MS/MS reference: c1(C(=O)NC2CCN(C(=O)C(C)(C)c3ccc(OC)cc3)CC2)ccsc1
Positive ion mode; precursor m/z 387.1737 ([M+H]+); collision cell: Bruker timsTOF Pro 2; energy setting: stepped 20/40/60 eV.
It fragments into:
peak_mz;Height %
149.097;100
121.065;26
109.065;7
387.175;6
91.055;4
211.090;3
